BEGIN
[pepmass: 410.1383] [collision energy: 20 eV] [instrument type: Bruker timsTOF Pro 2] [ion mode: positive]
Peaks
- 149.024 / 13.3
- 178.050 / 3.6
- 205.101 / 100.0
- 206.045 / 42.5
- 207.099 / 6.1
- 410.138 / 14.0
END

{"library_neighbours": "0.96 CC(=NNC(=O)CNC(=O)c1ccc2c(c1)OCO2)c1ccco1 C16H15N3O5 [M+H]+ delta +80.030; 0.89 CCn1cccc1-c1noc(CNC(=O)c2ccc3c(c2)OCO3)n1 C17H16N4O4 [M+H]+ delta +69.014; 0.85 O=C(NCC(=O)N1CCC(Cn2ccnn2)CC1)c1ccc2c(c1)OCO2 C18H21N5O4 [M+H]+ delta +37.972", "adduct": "[M+H]+", "neutral_mass": "409.1308", "formula": "C18H23N3O6S", "rdbe": "9", "smiles": "O=C(NCC(=O)N1CCN(C2CCS(=O)(=O)C2)CC1)c1ccc2c(c1)OCO2", "name": "N-{2-[4-(1,1-dioxo-1lambda6-thiolan-3-yl)piperazin-1-yl]-2-oxoethyl}-1,3-dioxaindane-5-carboxamide"}
